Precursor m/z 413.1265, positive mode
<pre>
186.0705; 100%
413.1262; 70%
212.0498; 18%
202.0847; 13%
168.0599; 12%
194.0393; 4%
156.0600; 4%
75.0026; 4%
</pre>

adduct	[M+H]+
neutral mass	412.1181
formula	C18H19F3N4O2S
fragments	202.0847 C10H11F3N+
smiles	c1(C2(NC(=O)Nc3nnc(C4CCOCC4)s3)CC2)ccc(C(F)(F)F)cc1
instrument	Bruker timsTOF Pro 2
collision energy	20/40/60 eV combined
ccs	197.5
